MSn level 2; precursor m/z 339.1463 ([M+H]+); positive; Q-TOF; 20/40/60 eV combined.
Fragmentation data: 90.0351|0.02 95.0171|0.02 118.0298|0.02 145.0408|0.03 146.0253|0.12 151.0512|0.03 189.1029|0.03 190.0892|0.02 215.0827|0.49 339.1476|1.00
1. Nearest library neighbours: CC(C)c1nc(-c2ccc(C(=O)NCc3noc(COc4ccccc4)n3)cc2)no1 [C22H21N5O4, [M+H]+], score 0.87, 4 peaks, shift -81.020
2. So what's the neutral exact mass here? 338.1379
3. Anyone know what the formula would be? C18H18N4O3
4. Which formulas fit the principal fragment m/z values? 215.0827 C12H11N2O2+, 151.0512 C7H7N2O2+
5. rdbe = 12
6. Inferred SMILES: CCn1nc(C(=O)Nc2ccc(-c3nc(C)c(C)o3)cc2)ccc1=O
